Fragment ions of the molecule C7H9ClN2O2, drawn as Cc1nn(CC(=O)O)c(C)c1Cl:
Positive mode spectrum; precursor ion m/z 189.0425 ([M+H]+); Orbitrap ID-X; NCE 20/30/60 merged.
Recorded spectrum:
strong (>30%): 143.037 189.043
medium (5-30%): 48.984 81.057 80.049 42.034 102.010
weak (<5%): 74.999 95.049 116.026 53.038 79.054
